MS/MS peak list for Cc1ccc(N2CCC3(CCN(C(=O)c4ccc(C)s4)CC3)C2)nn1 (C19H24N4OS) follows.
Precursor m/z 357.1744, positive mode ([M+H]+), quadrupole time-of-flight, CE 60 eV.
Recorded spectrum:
# up to 5%
95.061 [C5H7N2+]
# 5 to 30%
97.012 [C5H5S+]; 122.072 [C6H8N3+]
# over 30%
125.006 [C6H5OS+]
Ion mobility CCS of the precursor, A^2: 184.1
